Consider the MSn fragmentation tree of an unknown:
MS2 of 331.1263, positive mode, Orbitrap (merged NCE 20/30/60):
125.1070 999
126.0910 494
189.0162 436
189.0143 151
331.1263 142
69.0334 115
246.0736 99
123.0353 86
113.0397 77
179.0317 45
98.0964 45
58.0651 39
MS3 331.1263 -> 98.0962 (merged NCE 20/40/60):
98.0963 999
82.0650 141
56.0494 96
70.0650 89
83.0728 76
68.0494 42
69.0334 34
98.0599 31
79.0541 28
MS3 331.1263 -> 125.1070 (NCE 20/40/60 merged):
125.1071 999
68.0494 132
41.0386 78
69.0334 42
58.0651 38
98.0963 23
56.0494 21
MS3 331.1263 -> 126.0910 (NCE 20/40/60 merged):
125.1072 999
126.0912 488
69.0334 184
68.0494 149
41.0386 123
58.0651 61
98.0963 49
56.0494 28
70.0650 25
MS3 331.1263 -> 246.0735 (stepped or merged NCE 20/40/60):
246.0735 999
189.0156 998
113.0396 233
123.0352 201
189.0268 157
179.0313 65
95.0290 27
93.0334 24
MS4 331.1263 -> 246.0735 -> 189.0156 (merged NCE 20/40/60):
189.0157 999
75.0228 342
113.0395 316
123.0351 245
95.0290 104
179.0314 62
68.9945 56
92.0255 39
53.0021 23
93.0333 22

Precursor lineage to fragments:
C15H18F3N2O3+ -(C9H6F3NO3)-> C6H12N+
C15H18F3N2O3+ -(C8H5F3O3)-> C7H13N2+
C15H18F3N2O3+ -(C8H6F3NO2)-> C7H12NO+
C15H18F3N2O3+ -(C4H7NO)-> C11H11F3NO2+ -(C3H7N)-> C8H4F3O2+
ADDUCT	[M+H]+
FORMULA	C15H17F3N2O3
SMILES	CC(CN1CCCC1=O)NC(=O)c1ccc(OC(F)(F)F)cc1
